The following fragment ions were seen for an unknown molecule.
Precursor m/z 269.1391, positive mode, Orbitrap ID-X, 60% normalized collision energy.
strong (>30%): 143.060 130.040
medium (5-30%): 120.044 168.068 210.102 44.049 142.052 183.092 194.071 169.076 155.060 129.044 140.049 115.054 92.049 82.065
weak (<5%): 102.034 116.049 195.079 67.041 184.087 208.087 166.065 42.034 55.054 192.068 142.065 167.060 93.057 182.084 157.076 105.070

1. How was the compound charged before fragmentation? [M+H]+
2. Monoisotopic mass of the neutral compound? 268.1324
3. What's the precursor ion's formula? C15H17N4O+
4. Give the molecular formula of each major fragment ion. 210.102 C13H12N3+, 194.071 C12H8N3+, 183.092 C12H11N2+, 155.060 C10H7N2+, 140.049 C10H6N+, 130.040 C7H4N3+, 92.049 C6H6N+, 44.049 C2H6N+
5. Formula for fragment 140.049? C10H6N+
6. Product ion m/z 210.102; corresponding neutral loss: C2H5NO
7. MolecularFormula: C15H16N4O
8. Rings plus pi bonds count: 10
9. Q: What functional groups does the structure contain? amide, nitrile, benzene ring, pyrazole
10. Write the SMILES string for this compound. CC(=O)NC(C)c1cnn(-c2ccc(C#N)cc2)c1C
